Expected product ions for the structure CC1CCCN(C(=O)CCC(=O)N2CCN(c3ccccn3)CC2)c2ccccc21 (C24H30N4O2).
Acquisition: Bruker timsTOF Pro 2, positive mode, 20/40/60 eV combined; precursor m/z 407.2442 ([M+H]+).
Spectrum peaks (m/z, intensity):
128.0499 3
132.0449 2
132.0812 4
146.0605 9
147.0921 11
148.0878 2
160.0762 3
160.1126 3
216.1387 7
244.1344 100
246.1242 12
407.2449 8
CCS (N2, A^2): 200.4
